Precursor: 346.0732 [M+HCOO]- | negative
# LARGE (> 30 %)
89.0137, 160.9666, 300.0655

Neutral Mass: 301.0749
Candidate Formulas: C13H17Cl2N3O (+0.4 ppm), C14H14F3NOS (+0.6 ppm), C11H13ClFN5O2 (+2.7 ppm), C10H16N5O2PS (-4.1 ppm); 27 CHNOPSFCl formulas within 5 ppm
Formula: C13H17Cl2N3O
Rdbe: 6
Smiles: c1(Cl)cc(NC(=O)NC2CCCCCC2)cc(Cl)n1
Instrument: Orbitrap ID-X
Collision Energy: NCE 15/20/60 merged
